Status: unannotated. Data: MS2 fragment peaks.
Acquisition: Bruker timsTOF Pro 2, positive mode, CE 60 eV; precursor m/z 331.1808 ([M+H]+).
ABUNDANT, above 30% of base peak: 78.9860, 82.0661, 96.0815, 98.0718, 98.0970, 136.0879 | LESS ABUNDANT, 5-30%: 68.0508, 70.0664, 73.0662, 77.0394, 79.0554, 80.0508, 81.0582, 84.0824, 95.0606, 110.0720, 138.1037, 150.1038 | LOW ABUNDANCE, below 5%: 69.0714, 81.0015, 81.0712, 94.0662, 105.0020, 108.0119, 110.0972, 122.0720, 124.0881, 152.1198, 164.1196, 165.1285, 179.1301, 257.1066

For [M+H]+ the neutral molecule weighs 331.1808 - 1.0073 = 330.1735.
35 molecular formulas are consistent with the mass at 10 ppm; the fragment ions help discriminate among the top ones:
C12H20F2N8O +2.1 ppm, 94%
C19H23FN2O2 -2.5 ppm, 93%
C10H25F2N6O2P -2.9 ppm, 98%
C14H26N4O3S +2.9 ppm, 100%
C16H24F2N2O3 -6.0 ppm, 93%
Tie-break: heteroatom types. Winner C14H26N4O3S (+2.9 ppm, RDBE 4); runner-up C10H25F2N6O2P needs more element kinds.
How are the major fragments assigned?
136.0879 C7H10N3+, loss of C7H17NO3S
110.0720 C5H8N3+, loss of C9H19NO3S
98.0970 C6H12N+, loss of C8H15N3O3S
98.0718 C4H8N3+, loss of C10H19NO3S
96.0815 C6H10N+, loss of C8H17N3O3S
82.0661 C5H8N+, loss of C9H19N3O3S
81.0582 C5H7N+, loss of C9H20N3O3S
80.0508 C5H6N+, loss of C9H21N3O3S
78.9860 CH3O2S+, loss of C13H24N4O
Fragmentation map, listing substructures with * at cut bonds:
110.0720 *Cn1nc(C)nc1C
98.0970 *CC1CCCN(*)C1
98.0718 *n1nc(C)nc1C
96.0815 *CC1CCCN(*)C1
Annotation: N1(S(=O)(=O)CC(C)OC)CCCC(Cn2nc(C)nc2C)C1, C14H26N4O3S
